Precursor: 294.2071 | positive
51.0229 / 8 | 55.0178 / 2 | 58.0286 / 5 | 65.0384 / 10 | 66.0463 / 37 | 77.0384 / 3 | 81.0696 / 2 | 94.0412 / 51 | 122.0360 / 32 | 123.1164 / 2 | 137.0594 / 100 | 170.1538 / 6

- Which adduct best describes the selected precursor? [M+H]+
- Formula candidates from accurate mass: C10H27N7OS (+0.2 ppm), C14H28FNO4 (-1.4 ppm), C17H27NO3 (+2.5 ppm), C15H29F2NS (+3.2 ppm)
- What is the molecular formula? C17H27NO3
- Substructures: amide, phenol, methoxy, benzene ring
- Structure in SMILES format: COc1cc(CNC(=O)CCCCCC(C)C)ccc1O
- Proposed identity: Nordihydrocapsaicin
- Producer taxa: Capsicum annuum, Capsicum pubescens
- Instrument: Orbitrap ID-X, MSn scans merged into one pseudo-MS2
- CE: NCE 15/20/40/60 merged
